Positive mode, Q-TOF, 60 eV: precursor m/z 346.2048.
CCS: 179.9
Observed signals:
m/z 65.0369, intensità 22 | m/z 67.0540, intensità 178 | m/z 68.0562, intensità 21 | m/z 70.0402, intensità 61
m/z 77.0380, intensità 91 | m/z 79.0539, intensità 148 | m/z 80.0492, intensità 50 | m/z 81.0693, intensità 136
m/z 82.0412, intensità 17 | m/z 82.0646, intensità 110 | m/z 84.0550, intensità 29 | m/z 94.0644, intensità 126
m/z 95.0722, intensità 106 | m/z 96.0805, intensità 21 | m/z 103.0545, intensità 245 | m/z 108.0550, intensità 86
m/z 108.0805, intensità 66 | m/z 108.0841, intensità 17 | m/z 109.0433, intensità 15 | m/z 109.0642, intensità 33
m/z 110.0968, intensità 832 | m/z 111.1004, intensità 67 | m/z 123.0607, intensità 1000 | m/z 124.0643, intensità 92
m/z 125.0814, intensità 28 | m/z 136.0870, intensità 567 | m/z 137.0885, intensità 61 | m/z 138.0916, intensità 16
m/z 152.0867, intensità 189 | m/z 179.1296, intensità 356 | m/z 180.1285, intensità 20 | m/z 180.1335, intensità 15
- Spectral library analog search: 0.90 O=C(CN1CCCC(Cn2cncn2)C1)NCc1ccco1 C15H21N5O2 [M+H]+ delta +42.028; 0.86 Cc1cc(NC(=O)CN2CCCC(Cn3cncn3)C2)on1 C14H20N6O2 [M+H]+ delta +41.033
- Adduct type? [M+H]+
- Candidate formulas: C18H24FN5O (+3.0 ppm), C13H30F2N3O3P (-5.1 ppm), C21H23N5 (+6.3 ppm), C12H29ClFN5O3 (+9.4 ppm); 25 CHNOPSFCl formulas within 10 ppm
- Formula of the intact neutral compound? C18H24FN5O
- Fragment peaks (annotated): 179.1296 C9H15N4+, 136.0870 C7H10N3+, 123.0607 C8H8F+, 110.0968 C7H12N+, 103.0545 C8H7+
- Seeing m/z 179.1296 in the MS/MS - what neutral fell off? C9H10FNO
- Proposed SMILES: O=C(CN1CCCC(Cn2cncn2)C1)NCCc1ccc(F)cc1
